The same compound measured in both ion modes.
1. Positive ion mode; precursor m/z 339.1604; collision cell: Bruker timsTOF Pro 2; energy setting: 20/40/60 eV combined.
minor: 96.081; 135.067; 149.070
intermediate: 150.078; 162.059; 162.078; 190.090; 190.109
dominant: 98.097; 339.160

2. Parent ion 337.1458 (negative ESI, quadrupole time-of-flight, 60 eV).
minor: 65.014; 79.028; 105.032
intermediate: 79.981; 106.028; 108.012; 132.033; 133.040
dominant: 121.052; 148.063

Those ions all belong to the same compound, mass 338.1531 from 339.1604 as [M+H]+, 338.1531 from 337.1458 as [M-H]-.
formula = C14H22N6O2S
fragments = from the [M-H]- precursor, 148.063 C6H6N5-, 132.033 C5H2N5-, 121.052 C5H5N4-, 108.012 C2H6NO2S-, 79.981 H2NO2S-
smiles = CCS(=O)(=O)N1CCC(CNc2ncnc3c2cnn3C)CC1
